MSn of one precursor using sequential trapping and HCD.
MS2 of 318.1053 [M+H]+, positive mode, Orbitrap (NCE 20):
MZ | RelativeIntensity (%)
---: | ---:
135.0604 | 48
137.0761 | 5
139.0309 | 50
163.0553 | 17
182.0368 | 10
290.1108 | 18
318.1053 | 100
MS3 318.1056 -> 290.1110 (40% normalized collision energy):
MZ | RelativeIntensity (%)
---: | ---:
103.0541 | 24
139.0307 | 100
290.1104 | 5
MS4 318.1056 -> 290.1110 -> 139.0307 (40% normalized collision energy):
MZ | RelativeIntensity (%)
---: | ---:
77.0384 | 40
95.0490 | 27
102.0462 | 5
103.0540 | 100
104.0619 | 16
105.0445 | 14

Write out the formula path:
C18H18ClFNO+ -(CO)-> C17H18ClFN+ -(C9H10FN)-> C8H8Cl+
Composition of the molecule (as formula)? C18H17ClFNO. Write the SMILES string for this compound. O=C(NCCc1ccc(Cl)cc1)C1(c2ccc(F)cc2)CC1.
